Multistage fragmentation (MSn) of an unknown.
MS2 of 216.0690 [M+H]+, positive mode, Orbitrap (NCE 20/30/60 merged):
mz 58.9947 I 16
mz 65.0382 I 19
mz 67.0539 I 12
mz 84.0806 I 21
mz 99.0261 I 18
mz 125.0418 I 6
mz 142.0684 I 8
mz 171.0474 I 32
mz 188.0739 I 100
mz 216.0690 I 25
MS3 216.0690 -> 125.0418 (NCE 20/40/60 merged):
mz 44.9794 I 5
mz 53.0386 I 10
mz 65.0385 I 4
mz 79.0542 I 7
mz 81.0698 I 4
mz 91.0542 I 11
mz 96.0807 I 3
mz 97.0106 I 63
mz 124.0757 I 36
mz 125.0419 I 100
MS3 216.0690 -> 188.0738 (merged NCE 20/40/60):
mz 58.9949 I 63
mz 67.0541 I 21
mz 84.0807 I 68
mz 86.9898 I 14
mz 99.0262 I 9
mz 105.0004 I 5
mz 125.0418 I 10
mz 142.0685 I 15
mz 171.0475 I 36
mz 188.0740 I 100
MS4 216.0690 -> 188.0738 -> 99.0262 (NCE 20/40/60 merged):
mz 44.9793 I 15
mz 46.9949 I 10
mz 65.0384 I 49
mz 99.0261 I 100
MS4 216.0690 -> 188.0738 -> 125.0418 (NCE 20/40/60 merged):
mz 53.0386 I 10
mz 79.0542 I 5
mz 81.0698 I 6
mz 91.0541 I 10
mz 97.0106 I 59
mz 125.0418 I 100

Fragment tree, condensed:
C9H14NO3S+ -(C2H5NO3)-> C7H9S+
C9H14NO3S+ -(CO)-> C8H14NO2S+ -(C3H7NO2)-> C5H7S+
C9H14NO3S+ -(CO)-> C8H14NO2S+ -(CH5NO2)-> C7H9S+
Which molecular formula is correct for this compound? C9H13NO3S
What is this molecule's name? (8S)-10-OXO-6-THIA-9-AZASPIRO[4.5]DECANE-8-CARBOXYLIC ACID
Putative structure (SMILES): O=C(O)C1CSC2(CCCC2)C(=O)N1
